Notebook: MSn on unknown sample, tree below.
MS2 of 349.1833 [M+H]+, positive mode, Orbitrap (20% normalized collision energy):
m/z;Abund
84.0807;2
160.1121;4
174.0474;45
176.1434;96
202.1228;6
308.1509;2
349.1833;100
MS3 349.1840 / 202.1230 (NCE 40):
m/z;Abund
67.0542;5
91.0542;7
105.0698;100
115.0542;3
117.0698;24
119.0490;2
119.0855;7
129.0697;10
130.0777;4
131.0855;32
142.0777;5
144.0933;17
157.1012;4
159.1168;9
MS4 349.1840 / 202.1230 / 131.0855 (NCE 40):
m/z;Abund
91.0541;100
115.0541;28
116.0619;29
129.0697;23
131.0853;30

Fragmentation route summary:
C18H23F2N4O+, minus C5H7F2N3 gives C13H16NO+, minus C3H5NO gives C10H11+
Q: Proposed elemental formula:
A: C18H22F2N4O
Q: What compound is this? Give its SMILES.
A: Cc1ccccc1C1CCN(C(=O)Nc2ccn(CC(F)F)n2)CC1
